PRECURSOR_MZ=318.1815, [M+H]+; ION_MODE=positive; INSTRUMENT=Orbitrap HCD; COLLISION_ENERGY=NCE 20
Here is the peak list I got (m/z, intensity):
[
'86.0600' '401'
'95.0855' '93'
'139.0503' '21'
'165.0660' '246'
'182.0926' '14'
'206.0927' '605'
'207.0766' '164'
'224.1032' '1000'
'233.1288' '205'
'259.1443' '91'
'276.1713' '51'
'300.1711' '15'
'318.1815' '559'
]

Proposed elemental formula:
C17H23N3O3
Deduced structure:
CC(=O)N1CCN(c2cccc(C(=O)O)n2)CC12CCCCC2
